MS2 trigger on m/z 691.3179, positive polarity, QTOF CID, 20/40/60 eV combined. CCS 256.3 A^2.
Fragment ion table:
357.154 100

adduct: [2M+Na]+
formula: C16H22N4O4
precursor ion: C32H44N8NaO8+
